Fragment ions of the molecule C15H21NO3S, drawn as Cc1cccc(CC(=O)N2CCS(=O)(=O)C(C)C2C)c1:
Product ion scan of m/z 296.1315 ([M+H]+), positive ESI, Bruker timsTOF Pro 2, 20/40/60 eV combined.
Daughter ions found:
<77.039, 0.085> (C6H5+),<79.054, 0.073> (C6H7+),<103.055, 0.060> (C8H7+),<105.070, 1.000> (C8H9+),<164.074, 0.118> (C6H14NO2S+),<296.132, 0.036> (C15H22NO3S+)
Collision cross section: 165.0
